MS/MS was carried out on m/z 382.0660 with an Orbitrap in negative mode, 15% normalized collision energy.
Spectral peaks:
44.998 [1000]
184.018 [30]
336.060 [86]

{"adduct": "[M+HCOO]-", "neutral_mass": "337.0677", "precursor_ion": "C17H21BrNO4-", "fragments": "336.060 C16H19BrNO2-", "neutral_losses": "CH2O2 (formic acid from the adduct) to 336.060", "formula": "C16H20BrNO2", "rdbe": "7", "groups": "amide, benzene ring, aryl bromide", "smiles": "O=C(Cc1ccc(Br)cc1)NC1CCC12CCOCC2"}
